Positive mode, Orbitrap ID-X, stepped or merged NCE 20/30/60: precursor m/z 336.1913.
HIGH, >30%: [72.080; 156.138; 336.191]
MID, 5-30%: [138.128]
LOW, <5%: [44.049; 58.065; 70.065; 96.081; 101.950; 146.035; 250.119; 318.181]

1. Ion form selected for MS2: [M+H]+
2. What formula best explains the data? C17H25N3O4
3. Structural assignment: c1ccc([N+](=O)[O-])c(C)c1NC(=O)C(C)N1CCCC(C(C)O)C1
